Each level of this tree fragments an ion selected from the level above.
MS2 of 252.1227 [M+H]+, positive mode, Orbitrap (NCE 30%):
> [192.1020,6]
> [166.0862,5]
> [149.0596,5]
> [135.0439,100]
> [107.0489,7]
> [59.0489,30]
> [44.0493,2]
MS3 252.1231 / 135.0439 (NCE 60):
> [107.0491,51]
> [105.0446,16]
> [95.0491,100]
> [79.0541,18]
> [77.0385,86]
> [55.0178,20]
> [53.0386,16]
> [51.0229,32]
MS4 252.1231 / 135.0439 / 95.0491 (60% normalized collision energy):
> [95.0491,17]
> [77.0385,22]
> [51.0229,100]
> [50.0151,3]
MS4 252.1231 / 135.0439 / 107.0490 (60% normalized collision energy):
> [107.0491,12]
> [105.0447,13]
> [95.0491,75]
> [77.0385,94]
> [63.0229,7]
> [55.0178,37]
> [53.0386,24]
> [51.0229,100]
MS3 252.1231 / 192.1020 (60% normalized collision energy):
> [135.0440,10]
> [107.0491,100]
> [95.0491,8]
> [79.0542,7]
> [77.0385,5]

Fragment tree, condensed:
C13H18NO4+, minus C5H11NO2 gives C8H7O2+, minus C2O gives C6H7O+
C13H18NO4+, minus C5H11NO2 gives C8H7O2+, minus CO gives C7H7O+
C13H18NO4+, minus C2H4O2 gives C11H14NO2+
What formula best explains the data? C13H17NO4
SMILES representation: COC(C)C(=O)N(C)Cc1ccc(C(=O)O)cc1
